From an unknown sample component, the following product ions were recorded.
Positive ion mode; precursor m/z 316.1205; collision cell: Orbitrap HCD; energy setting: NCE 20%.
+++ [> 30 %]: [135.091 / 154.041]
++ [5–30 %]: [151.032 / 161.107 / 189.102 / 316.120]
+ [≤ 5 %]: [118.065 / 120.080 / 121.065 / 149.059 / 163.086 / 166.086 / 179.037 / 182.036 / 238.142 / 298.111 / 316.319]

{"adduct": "[M+H]+", "precursor_ion": "C17H19ClN3O+", "formula": "C17H18ClN3O", "rdbe": "10", "smiles": "CC(=NNC(=O)C(C)Nc1cccc(Cl)c1)c1ccccc1"}
